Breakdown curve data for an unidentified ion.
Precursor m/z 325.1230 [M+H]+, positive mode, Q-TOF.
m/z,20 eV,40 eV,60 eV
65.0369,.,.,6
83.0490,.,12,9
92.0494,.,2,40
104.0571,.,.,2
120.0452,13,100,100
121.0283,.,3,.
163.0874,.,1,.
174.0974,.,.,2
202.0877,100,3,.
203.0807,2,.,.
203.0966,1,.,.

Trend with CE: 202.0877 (C12H12NO2+) dominant early, 120.0452 (C7H6NO+) dominant late.
1. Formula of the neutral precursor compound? C15H20N2O4S
2. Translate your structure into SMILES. CC1CC1C(=O)Nc1ccc(C(=O)NCCS(C)(=O)=O)cc1
3. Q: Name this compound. N-(2-methanesulfonylethyl)-4-(2-methylcyclopropaneamido)benzamide
